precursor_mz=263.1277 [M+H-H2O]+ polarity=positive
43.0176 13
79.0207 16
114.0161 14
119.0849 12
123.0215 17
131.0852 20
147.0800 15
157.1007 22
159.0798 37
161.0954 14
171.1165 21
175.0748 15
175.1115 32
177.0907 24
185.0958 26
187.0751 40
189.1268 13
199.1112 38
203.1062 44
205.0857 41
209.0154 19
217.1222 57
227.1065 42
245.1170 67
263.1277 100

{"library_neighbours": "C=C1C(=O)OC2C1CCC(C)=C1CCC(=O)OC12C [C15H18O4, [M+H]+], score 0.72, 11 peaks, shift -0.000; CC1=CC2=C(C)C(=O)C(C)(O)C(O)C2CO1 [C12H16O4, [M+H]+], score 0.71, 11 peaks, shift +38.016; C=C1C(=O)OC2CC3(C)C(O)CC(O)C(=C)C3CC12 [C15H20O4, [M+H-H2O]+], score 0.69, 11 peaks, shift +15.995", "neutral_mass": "280.1311", "candidate_formulas": "C15H20O5 (-0.3 ppm), C9H13FN10 (+0.4 ppm), C10H21ClN4O3 (+2.7 ppm), C9H21N4O4P (+3.4 ppm), C16H24S2 (-3.4 ppm); 11 CHNOPSFCl formulas within 5 ppm", "formula": "C15H20O5", "fragments": "245.1170 C15H17O3+; 217.1222 C14H17O2+; 203.1062 C13H15O2+", "np_class": "Terpenoids / Sesquiterpenoids", "smiles": "C=C1C(=O)OC2OC3(C)CCC4C(C)CCC1C24OO3", "name": "Artemisitene", "main_genus": "Artemisia", "instrument": "Orbitrap ID-X", "collision_energy": "20% (normalized)"}
